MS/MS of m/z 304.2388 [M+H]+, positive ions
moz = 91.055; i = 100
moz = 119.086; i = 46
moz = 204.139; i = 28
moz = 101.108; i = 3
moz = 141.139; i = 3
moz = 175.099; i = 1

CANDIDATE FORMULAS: C18H29N3O (+1.5 ppm), C16H34NO2P (-3.9 ppm), C11H26FN9 (+6.6 ppm), C15H33N3OS (-9.6 ppm); 6 CHNOPSFCl formulas within 10 ppm
FORMULA: C18H29N3O
FRAGMENTS: 204.139 C13H18NO+, 119.086 C9H11+, 91.055 C7H7+
SMILES: CCC(C(=O)NCC(C)N1CCN(C)CC1)c1ccccc1
NAME: N-[2-(4-methylpiperazin-1-yl)propyl]-2-phenylbutanamide
INSTRUMENT: Bruker timsTOF Pro 2
COLLISION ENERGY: 40 eV
CCS: 176.0
